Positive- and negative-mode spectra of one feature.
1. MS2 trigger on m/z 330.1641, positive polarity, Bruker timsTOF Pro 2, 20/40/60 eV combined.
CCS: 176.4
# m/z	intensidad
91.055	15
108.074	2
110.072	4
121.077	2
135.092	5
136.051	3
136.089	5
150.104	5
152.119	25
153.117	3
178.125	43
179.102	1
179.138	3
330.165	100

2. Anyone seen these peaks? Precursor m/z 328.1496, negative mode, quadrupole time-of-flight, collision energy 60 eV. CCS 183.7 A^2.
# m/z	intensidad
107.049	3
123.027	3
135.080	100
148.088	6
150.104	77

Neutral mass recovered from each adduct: 329.1568 from 330.1641 as [M+H]+, 329.1569 from 328.1496 as [M-H]-.
Formula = C18H23N3OS
Fragments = from the [M+H]+ precursor, 152.119 C8H14N3+; 150.104 C8H12N3+; 135.092 C8H11N2+; 110.072 C5H8N3+; 91.055 C7H7+
Smiles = c1cccc(CSC(C)C(=O)Nc2c3c(nn2C)CCCC3)c1
